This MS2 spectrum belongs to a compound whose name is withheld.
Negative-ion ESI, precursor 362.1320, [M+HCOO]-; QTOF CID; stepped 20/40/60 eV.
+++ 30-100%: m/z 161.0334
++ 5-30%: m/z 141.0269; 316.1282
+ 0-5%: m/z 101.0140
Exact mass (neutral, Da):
317.1351
m/z 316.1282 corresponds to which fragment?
C14H17F3N3O2-
Neutral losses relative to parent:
CH2O2 (formic acid from the adduct) to 316.1282
Assigned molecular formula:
C14H18F3N3O2
Compute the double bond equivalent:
6
Annotated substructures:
alcohol, urea, pyridine, trifluoromethyl
Molecular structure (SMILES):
O=C(NCC1CCCCC1O)Nc1ccc(C(F)(F)F)nc1
